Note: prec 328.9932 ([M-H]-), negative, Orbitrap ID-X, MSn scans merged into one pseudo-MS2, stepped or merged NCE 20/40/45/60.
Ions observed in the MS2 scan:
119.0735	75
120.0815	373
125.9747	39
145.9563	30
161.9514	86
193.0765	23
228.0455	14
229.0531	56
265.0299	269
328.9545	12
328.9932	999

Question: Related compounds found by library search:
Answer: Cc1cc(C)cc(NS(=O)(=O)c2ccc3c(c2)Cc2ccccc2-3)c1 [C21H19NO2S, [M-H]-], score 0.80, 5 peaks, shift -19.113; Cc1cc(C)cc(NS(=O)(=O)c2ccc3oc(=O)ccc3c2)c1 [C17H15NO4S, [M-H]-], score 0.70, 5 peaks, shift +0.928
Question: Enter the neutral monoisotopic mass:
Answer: 329.9997
Question: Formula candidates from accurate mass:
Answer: C21H8Cl2 (+0.5 ppm), C13H12Cl2N2O2S (+2.5 ppm), C16H10O4S2 (-4.8 ppm); 58 CHNOPSFCl formulas within 5 ppm
Question: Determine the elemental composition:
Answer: C13H12Cl2N2O2S
Question: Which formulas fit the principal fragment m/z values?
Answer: 120.0815 C8H10N-, 119.0735 C8H9N-
Question: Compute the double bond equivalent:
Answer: 8
Question: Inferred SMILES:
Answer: O=S(=O)(Nc1cc(C)cc(C)c1)c1cnc(Cl)c(Cl)c1
Question: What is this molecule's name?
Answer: 5,6-dichloro-N-(3,5-dimethylphenyl)-3-pyridinesulfonamide
